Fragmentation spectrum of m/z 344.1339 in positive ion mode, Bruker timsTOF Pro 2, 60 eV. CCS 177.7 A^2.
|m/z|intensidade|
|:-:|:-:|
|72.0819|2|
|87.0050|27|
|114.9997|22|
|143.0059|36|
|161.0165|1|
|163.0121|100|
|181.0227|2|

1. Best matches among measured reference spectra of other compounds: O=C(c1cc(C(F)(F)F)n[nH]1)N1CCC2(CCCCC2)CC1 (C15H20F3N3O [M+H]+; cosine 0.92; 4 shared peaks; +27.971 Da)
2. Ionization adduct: [M+H]+
3. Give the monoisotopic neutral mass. 343.1256
4. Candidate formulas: C11H17F4N5O3 (-0.4 ppm), C14H16F3N5O2 (+3.0 ppm), C13H26FNO4S2 (-6.1 ppm), C17H23F2NS2 (+7.7 ppm), C14H22ClN5OS (+9.5 ppm); 57 CHNOPSFCl formulas within 10 ppm
5. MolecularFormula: C14H16F3N5O2
6. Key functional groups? amide; pyrazole; trifluoromethyl
7. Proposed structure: CC(C)C(NC(=O)c1cc(C(F)(F)F)n[nH]1)c1nc(C2CC2)no1
